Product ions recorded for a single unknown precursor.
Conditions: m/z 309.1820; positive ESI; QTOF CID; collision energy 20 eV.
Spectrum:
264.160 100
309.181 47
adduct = [M+H]+
neutral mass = 308.1736
precursor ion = C16H25N2O4+
fragments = 264.160 C15H22NO3+
formula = C16H24N2O4
rdbe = 6
groups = amide, alcohol, tertiary amine, benzene ring, pyrrolidine
smiles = O(CC(O)CN1CCCC1C(N)=O)c1ccc(OCC)cc1
